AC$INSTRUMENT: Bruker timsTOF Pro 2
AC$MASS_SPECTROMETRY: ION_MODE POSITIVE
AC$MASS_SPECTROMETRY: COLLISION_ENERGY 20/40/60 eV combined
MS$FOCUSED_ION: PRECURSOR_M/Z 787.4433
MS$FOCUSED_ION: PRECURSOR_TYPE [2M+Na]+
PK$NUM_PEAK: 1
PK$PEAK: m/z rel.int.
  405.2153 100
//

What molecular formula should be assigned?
C23H30N2O3
Annotate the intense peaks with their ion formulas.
405.2153 C23H30N2NaO3+
Index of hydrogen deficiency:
10
